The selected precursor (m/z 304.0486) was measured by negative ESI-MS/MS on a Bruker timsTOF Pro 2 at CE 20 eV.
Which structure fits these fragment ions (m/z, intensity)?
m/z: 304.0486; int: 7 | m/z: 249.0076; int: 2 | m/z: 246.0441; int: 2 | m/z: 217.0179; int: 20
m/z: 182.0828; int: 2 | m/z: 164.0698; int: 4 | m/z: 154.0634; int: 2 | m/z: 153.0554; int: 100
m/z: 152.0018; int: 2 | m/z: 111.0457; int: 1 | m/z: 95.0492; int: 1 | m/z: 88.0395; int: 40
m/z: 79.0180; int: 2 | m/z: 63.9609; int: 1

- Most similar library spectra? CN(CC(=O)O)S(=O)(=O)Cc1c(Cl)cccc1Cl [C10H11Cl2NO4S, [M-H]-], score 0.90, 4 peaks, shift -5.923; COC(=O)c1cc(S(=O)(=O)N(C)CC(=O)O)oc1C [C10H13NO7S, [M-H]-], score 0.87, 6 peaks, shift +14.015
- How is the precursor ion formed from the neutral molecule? [M-H]-
- What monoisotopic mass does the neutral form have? 305.0569
- Write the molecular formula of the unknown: C11H15NO7S
- Can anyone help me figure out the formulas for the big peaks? 217.0179 C8H9O5S-, 153.0554 C8H9O3-, 88.0395 C3H6NO2-
- List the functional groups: carboxylic acid; ester; methoxy; sulfonamide; furan
- Suggested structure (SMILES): COC(=O)c1c(C)oc(C)c1S(=O)(=O)N(C)CC(=O)O
